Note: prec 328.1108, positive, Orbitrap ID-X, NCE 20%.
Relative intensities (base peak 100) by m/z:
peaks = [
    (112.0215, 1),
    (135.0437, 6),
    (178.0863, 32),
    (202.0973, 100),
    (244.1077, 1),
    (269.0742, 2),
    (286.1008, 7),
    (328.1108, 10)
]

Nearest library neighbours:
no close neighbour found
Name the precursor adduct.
[M+H]+
Exact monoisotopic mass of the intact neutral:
327.1041
Formula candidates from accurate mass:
C12H18ClN7S (+0.7 ppm), C17H17N3O2S (-1.9 ppm), C9H19ClFN7OS (-2.8 ppm), C12H20F2NO5P (-3.6 ppm); 31 CHNOPSFCl formulas within 5 ppm
Which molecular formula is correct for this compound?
C17H17N3O2S
Which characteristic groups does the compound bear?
amide, benzene ring, thiophene
Which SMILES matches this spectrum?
CC(=O)Nc1ccc(C2=NN(C(C)=O)C(c3cccs3)C2)cc1
